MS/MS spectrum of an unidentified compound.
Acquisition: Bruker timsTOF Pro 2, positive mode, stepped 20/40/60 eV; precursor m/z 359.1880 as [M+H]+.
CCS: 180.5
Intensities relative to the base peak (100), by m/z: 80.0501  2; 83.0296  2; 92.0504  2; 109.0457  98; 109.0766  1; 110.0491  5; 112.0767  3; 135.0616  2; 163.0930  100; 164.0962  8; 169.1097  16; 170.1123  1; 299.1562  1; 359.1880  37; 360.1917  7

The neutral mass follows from [M+H]+ as 359.1880 - 1.0073 = 358.1807 Da.
Filtering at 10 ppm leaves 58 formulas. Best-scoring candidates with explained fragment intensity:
C19H23FN4O2 +0.6 ppm, 97%
C12H23FN10S -1.3 ppm, 97%
C16H24F2N4O3 -2.6 ppm, 97%
C12H20F2N10O +4.9 ppm, 97%
Fragments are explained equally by C19H23FN4O2 and C12H23FN10S; identified formula C19H23FN4O2 (+0.6 ppm, RDBE 10).
Taking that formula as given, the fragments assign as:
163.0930 C11H12F+, loss of C8H12N4O2
109.0457 C7H6F+, loss of C12H18N4O2; fluorobenzyl
Matched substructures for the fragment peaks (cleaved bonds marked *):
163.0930 *C1(c2cccc(F)c2)CCCC1
Assigned: 4-[(3S,4S)-1-[1-(3-fluorophenyl)cyclopentanecarbonyl]-4-methoxypyrrolidin-3-yl]-1H-1,2,3-triazole / C19H23FN4O2 / [nH]1cc(C2CN(C(=O)C3(c4cccc(F)c4)CCCC3)CC2OC)nn1
